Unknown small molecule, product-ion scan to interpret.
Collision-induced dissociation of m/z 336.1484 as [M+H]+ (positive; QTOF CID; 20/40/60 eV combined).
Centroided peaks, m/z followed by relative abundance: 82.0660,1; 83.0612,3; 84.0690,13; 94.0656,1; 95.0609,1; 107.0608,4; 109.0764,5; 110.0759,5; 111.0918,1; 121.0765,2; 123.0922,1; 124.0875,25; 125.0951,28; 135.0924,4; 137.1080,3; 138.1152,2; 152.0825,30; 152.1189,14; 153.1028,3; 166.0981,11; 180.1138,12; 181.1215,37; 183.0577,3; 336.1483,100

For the [M+H]+ case the neutral comes to 336.1484 - 1.0073 = 335.1411 Da.
Mass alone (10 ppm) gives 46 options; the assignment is C17H22ClN3O2, error +3.2 ppm, RDBE 8.
Fragments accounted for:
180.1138 C9H14N3O+, loss of C8H9ClO
166.0981 C8H12N3O+, loss of C9H11ClO
152.1189 C8H14N3+, loss of C9H9ClO2
152.0825 C7H10N3O+, loss of C10H13ClO
124.0875 C6H10N3+, loss of C11H13ClO2
109.0764 C6H9N2+, loss of C11H14ClNO2
107.0608 C6H7N2+, loss of C11H16ClNO2
Give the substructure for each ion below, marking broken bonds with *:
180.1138 *C(C)C(=O)Nc1c(C)nn(C)c1C
152.0825 *C(=O)Nc1c(C)nn(C)c1C
124.0875 *Nc1c(C)nn(C)c1C
109.0764 *c1c(C)nn(C)c1C
We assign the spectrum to 2-(4-chloro-3,5-dimethylphenoxy)-N-(1,3,5-trimethyl-1H-pyrazol-4-yl)propanamide, formula C17H22ClN3O2, SMILES Cc1cc(OC(C)C(=O)Nc2c(C)nn(C)c2C)cc(C)c1Cl.
